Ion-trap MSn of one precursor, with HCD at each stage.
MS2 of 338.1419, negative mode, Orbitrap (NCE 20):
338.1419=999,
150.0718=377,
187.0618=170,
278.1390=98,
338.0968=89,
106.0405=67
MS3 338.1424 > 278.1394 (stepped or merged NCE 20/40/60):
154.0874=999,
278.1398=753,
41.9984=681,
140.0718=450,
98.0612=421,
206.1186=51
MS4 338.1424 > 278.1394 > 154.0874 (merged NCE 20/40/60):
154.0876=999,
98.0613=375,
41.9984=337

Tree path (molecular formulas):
C18H17FN5O- -(C2HFO)-> C16H16N5-
- What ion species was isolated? [M-H]-
- Empirical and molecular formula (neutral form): C18H18FN5O
- Any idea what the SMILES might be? Cn1cc(-c2nn(C)cc2C(=O)Nc2ccc(F)c(C3CC3)c2)cn1
